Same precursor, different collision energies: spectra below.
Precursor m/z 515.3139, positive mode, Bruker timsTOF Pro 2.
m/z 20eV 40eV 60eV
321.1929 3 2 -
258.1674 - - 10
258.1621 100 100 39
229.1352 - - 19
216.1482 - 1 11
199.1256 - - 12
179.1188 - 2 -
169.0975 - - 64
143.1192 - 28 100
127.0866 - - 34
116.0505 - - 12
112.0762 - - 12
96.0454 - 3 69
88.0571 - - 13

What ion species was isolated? [2M+H]+
Annotate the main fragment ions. 229.1352 C11H18FN2O2+, 169.0975 C8H13N2O2+, 143.1192 C7H15N2O+, 127.0866 C6H11N2O+, 116.0505 C5H7FNO+, 112.0762 C6H10NO+, 88.0571 C4H7FN+
Assigned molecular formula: C12H20FN3O2
SMILES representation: C1CC(NC(C)=O)CN(C(=O)C2(F)CCNC2)C1
